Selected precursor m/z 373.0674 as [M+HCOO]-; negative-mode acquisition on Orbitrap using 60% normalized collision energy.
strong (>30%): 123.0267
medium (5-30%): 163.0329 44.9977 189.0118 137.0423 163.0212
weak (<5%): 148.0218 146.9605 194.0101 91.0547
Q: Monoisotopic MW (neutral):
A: 328.0704
Q: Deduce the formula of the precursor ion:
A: C18H17N2O3S2-
Q: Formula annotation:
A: C17H16N2OS2
Q: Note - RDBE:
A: 11
Q: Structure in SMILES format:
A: c12ccc(NC(=O)CSc3ccc(C)cc3)cc1sc(C)n2
